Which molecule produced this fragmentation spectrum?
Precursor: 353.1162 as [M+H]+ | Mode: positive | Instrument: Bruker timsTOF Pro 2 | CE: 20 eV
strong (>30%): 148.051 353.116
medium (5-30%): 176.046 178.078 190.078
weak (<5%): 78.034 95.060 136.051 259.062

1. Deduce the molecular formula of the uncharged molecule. C17H13FN6O2
2. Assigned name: N-[3-fluoro-4-(1H-pyrazol-1-yl)phenyl]-2-{3-oxo-2H,3H-[1,2,4]triazolo[4,3-a]pyridin-2-yl}acetamide
3. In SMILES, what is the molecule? O=C(Cn1nc2ccccn2c1=O)Nc1ccc(-n2cccn2)c(F)c1
